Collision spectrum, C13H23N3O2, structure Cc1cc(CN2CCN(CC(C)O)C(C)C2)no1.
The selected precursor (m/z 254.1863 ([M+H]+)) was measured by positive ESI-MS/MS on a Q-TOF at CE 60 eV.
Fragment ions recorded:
67.042 3 C4H5N+
68.050 3 C4H6N+
70.065 14 C4H8N+
72.081 7 C4H10N+
80.049 5 C5H6N+
82.065 24 C5H8N+
83.060 13 C4H7N2+
83.073 4 C5H9N+
84.081 14 C5H10N+
94.065 4 C6H8N+
95.060 3 C5H7N2+
96.068 7 C5H8N2+
96.081 4 C6H10N+
97.076 16 C5H9N2+
98.084 6 C5H10N2+
100.075 4 C5H10NO+
109.077 2 C6H9N2+
111.092 100 C6H11N2+
113.107 3 C6H13N2+
156.124 3 C8H16N2O+
